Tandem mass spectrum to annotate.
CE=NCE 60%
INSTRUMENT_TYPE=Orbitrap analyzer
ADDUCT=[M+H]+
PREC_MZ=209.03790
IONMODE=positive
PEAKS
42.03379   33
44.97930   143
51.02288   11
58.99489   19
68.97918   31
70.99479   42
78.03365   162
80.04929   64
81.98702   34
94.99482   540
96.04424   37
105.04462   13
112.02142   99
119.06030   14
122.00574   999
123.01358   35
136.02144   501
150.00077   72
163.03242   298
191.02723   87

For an [M+H]+ ion, the uncharged species has mass 209.03790 - 1.0073 = 208.0306 Da.
Within 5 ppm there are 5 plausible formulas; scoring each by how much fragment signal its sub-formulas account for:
C9H8N2O2S -0.1 ppm, 100%
C7H2F2N6 -1.3 ppm, 5%
C8H10ClFO3 +1.8 ppm, 3%
C9H8N2O2S explains m/z 163.03242 as C8H7N2S+, a fragment for which C7H2F2N6 has no subformula.
The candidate C9H8N2O2S wins on explained fragment intensity; error -0.1 ppm, RDBE 7.
Interpretation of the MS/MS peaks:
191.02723 C9H7N2OS+, loss of water (H2O)
163.03242 C8H7N2S+, loss of formic acid (or H2O + CO) (CH2O2)
96.04424 C5H6NO+, loss of C4H3NOS
81.98702 C4H2S+, loss of C5H7N2O2
78.03365 C5H4N+, loss of C4H5NO2S
68.97918 C3HS+, loss of C6H8N2O2
Each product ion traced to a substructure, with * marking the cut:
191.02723 *C(=O)c1cc(-c2csc(C)n2)c[nH]1
163.03242 *c1cc(-c2csc(C)n2)c[nH]1
96.04424 *C(=O)c1cc(*)c[nH]1
With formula C9H8N2O2S, the structure that explains the spectrum is Cc1nc(-c2c[nH]c(C(=O)O)c2)cs1.
